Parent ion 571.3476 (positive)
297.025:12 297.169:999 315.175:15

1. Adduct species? [2M+Na]+
2. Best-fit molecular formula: C15H22N4O
3. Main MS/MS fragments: 297.169 C15H22N4NaO+
4. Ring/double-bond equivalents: 7
5. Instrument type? Bruker timsTOF Pro 2
6. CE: 20/40/60 eV combined
7. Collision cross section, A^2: 259.1
